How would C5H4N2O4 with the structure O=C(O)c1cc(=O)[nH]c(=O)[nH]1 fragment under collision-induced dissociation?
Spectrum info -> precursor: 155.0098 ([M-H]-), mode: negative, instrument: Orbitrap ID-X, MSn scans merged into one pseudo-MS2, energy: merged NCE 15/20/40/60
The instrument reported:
Strong, over 30%: 41.9982 / 111.0196
Weak, up to 5%: 155.0094
